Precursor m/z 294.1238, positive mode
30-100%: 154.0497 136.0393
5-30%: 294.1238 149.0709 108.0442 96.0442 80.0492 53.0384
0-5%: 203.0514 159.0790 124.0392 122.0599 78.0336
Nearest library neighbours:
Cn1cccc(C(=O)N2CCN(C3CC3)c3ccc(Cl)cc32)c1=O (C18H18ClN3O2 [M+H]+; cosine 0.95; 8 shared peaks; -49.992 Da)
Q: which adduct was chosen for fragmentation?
[M+H]+
Elemental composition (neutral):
C17H15N3O2
SMILES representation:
CN(C(=O)c1cccn(C)c1=O)c1ccc2ccccc2n1
Instrument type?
Orbitrap ID-X
Collision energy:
stepped or merged NCE 20/30/60
